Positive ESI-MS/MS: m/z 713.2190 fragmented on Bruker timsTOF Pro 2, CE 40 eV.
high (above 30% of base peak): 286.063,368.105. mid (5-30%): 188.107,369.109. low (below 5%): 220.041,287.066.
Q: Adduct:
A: [2M+Na]+
Q: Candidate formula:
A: C17H19N3O3S
Q: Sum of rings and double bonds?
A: 10
Q: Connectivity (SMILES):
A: COc1ccc(-c2noc(C3CSCN3C(=O)C3CCC3)n2)cc1
